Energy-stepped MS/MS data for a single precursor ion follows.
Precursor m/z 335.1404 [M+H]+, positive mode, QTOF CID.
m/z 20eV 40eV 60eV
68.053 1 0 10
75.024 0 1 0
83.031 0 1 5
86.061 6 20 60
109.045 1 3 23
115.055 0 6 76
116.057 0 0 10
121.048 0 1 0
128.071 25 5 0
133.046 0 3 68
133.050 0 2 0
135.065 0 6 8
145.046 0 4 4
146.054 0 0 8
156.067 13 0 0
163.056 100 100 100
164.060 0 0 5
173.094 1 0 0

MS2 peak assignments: 163.056 C10H8FO+; 133.046 C9H6F+; 128.071 C6H10NO2+; 109.045 C7H6F+; 86.061 C4H8NO+. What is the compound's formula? C17H19FN2O4. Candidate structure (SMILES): C(C)(=O)N1CC(O)CC1C(=O)NCc1oc2ccc(F)cc2c1C.
